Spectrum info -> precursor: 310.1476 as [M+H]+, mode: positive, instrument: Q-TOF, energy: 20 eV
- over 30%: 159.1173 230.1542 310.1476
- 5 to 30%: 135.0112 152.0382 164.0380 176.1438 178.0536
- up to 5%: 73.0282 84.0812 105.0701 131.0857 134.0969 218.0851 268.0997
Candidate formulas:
C16H23NO3S (+1.5 ppm), C13H22ClF2N3O (-5.2 ppm), C12H25ClN3O2P (+9.8 ppm); 26 CHNOPSFCl formulas within 10 ppm
Which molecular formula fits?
C16H23NO3S
Main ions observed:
230.1542 C15H20NO+; 178.0536 C6H12NO3S+; 176.1438 C12H18N+; 164.0380 C5H10NO3S+; 159.1173 C12H15+; 152.0382 C4H10NO3S+; 135.0112 C4H7O3S+; 134.0969 C9H12N+
Can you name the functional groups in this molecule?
amide, sulfone, benzene ring, pyrrolidine
Which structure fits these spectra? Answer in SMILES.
Cc1ccccc1C1CC(C)N(C(=O)CCS(C)(=O)=O)C1
What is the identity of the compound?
3-methanesulfonyl-1-[2-methyl-4-(2-methylphenyl)pyrrolidin-1-yl]propan-1-one
